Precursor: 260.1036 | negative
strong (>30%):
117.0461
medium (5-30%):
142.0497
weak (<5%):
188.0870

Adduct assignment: [M-H]-. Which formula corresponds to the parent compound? C13H15N3O3. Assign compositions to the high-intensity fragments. 142.0497 C6H8NO3-; 117.0461 C7H5N2-. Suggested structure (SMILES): O=C(CCn1cnc2ccccc21)NCCC(=O)O. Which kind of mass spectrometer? Bruker timsTOF Pro 2. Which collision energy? 20/40/60 eV combined. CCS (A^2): 165.1.
